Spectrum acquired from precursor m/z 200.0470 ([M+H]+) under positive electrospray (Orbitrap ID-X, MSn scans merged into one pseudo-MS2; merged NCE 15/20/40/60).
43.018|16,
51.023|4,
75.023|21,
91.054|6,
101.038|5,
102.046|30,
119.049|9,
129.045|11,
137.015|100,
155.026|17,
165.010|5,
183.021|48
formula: C9H10ClNO2
precursor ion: C9H11ClNO2+
neutral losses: H3N (ammonia) to 183.021
smiles: CC(N)(C(=O)O)c1ccc(Cl)cc1
